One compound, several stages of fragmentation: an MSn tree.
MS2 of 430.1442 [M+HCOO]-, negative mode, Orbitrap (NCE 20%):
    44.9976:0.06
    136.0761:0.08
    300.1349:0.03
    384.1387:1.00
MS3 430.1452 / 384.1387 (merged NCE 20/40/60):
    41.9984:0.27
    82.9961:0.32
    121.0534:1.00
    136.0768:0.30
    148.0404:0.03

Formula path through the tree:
C21H24N3O5S-, minus CH2O2 gives C20H22N3O3S-
Q: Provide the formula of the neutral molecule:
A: C20H23N3O3S
Q: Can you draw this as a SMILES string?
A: COc1ccc(C)cc1NC(=O)N1CC2CC(NC(=O)c3cccs3)C1C2
